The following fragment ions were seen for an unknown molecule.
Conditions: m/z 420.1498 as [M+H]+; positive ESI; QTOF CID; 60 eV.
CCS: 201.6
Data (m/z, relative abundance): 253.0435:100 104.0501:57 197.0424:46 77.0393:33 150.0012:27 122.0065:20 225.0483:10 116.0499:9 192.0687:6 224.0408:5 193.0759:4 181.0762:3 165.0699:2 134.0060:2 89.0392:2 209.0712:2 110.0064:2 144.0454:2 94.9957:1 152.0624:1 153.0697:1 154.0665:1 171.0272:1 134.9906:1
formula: C22H21N5O2S
rdbe: 15
groups: amide, benzene ring, piperidine, thiophene, pyrazole
smiles: Cc1noc(C2CCCN(C(=O)c3cn(-c4ccccc4)nc3-c3cccs3)C2)n1
